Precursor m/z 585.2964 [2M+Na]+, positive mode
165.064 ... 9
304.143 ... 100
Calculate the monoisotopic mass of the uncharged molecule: 281.1540. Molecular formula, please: C14H20FN3O2. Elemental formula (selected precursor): C28H40F2N6NaO4+. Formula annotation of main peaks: 304.143 C14H20FN3NaO2+, 165.064 C6H10N2NaO2+. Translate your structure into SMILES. CC(C)(CNC(=O)NCCc1cccc(F)c1)C(N)=O. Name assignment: 3-({[2-(3-fluorophenyl)ethyl]carbamoyl}amino)-2,2-dimethylpropanamide. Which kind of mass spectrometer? Bruker timsTOF Pro 2. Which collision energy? 60 eV. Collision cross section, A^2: 233.2.
